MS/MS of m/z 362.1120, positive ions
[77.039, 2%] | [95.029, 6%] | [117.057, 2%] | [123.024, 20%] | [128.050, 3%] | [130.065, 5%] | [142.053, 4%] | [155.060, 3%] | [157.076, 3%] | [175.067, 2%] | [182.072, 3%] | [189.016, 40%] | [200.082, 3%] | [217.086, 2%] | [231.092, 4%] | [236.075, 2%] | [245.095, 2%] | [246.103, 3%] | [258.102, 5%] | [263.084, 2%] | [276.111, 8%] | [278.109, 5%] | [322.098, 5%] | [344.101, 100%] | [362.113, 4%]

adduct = [M+H]+
formula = C18H14F3N3O2
neutral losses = H2O (water) to 344.101
rdbe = 12
smiles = Cc1cn(-c2ccccc2)nc1NC(=O)c1ccccc1OC(F)(F)F
name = N-(4-methyl-1-phenyl-1H-pyrazol-3-yl)-2-(trifluoromethoxy)benzamide
instrument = Bruker timsTOF Pro 2
collision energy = 40 eV
ccs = 177.2
